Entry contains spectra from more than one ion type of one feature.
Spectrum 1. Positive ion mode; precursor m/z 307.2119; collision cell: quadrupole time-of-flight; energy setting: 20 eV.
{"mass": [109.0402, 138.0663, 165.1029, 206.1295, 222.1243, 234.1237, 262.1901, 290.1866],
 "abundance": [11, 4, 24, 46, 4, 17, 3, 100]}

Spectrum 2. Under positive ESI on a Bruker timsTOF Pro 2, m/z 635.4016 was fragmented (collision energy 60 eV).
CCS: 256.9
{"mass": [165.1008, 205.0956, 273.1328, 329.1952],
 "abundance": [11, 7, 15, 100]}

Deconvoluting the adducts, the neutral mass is 306.2046 from 307.2119 as [M+H]+, 306.2062 from 635.4016 as [2M+Na]+.
Which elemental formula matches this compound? C16H26N4O2. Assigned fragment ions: from the [2M+Na]+ precursor, 329.1952 C16H26N4NaO2+; 273.1328 C12H18N4NaO2+; 165.1008 C7H14N2NaO+. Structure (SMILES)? Cc1cc(C(=O)N(CC(N)=O)C2CCCC2)nn1C(C)(C)C.
